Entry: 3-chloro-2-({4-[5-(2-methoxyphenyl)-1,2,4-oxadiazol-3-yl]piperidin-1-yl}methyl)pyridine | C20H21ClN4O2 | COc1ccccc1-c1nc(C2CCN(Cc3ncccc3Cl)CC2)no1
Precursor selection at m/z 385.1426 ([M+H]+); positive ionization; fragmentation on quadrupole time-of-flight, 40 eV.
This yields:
mz = [77.0392, 96.0811, 107.0607, 108.0683, 126.0109, 135.0445, 207.0692, 229.0986, 230.0960, 234.0797, 272.1404, 385.1433]
rel_int = [0.05, 0.03, 0.03, 0.06, 0.04, 1.00, 0.13, 0.09, 0.02, 0.05, 0.14, 0.04]
ion = ["C6H5+", "C6H10N+", "C6H7N2+", "C6H8N2+", "C6H5ClN+", "", "C11H12ClN2+", "", "", "", "C15H18N3O2+", "C20H22ClN4O2+"]
CCS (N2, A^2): 191.2
